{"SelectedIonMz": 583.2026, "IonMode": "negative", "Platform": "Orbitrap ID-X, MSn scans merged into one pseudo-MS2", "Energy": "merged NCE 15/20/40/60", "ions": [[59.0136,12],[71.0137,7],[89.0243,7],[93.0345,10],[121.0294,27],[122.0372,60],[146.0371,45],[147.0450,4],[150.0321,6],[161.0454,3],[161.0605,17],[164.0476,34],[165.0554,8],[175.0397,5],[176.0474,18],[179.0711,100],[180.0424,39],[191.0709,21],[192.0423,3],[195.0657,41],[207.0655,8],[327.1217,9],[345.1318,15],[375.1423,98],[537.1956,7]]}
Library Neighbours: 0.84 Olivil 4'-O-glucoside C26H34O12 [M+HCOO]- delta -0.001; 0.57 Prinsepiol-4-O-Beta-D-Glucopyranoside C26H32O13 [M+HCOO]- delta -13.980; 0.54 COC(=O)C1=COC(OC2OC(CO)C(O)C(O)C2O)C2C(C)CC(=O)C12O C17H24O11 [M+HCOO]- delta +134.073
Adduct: [M+HCOO]-
Formula: C26H34O12
Fragments: 195.0657 C10H11O4-, 180.0424 C9H8O4-, 179.0711 C10H11O3-, 146.0371 C9H6O2-, 122.0372 C7H6O2-
Np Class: Shikimates and Phenylpropanoids > Lignans > Furanoid lignans
Name: Olivil 4'-O-beta-D-glucopyranoside
Smiles: COc1cc(CC2(O)COC(c3ccc(OC4OC(CO)C(O)C(O)C4O)c(OC)c3)C2CO)ccc1O
